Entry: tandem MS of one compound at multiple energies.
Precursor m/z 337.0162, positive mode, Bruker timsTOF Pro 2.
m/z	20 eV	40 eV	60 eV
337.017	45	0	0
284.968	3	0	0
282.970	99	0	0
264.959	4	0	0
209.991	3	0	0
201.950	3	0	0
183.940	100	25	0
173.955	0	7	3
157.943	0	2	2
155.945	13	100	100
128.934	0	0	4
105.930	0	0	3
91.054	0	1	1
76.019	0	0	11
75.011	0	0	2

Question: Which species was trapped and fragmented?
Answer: [M+H]+
Question: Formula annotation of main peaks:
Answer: 282.970 C8H7BrF3N2O+; 183.940 C6H3BrNO+; 76.019 C5H2N+
Question: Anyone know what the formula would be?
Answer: C12H12BrF3N2O
Question: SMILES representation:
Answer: FC(F)(F)CN(CC1CC1)C(=O)c1ncccc1Br
